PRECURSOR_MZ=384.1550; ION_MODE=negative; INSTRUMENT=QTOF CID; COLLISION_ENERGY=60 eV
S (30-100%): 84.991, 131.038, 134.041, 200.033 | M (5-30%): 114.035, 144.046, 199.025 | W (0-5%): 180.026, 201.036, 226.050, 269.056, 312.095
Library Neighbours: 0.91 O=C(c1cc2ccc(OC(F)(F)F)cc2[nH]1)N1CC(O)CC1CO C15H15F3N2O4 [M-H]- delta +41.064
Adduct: [M-H]-
Candidate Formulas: C11H22F3N9OS (+0.7 ppm), C23H28ClNS (-2.1 ppm), C18H22F3N3O3 (+2.5 ppm), C10H21F6N7O2 (-9.9 ppm); 87 CHNOPSFCl formulas within 10 ppm
Formula: C18H22F3N3O3
Precursor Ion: C18H21F3N3O3-
Smiles: CCC(O)CN1CCN(C(=O)c2cc3ccc(OC(F)(F)F)cc3[nH]2)CC1
